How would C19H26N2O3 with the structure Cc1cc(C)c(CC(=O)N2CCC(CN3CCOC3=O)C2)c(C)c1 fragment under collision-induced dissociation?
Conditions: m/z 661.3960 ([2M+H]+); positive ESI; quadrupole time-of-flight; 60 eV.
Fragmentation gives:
Tall: m/z 169.0982; 171.1116; 331.2017
Medium: m/z 133.1036; 171.1060; 269.1169; 275.1769
